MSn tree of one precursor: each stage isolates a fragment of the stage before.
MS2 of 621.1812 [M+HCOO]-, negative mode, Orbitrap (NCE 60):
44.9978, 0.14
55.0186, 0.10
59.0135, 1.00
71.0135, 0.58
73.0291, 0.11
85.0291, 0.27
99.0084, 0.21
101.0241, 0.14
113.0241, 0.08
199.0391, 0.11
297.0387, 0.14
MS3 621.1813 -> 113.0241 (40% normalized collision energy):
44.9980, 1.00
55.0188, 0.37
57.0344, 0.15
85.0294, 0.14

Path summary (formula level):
C29H33O15- -(C24H28O12)-> C5H5O3-
Formula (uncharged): C28H32O13. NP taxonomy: Shikimates and Phenylpropanoids > Lignans > Arylnaphthalene and aryltetralin lignans. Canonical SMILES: COc1cc(C2c3cc4c(cc3C(OC3OC(CO)C(O)C(O)C3O)C3COC(=O)C23)OCO4)cc(OC)c1OC. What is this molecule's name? Podophyllotoxin 4-O-glucoside.
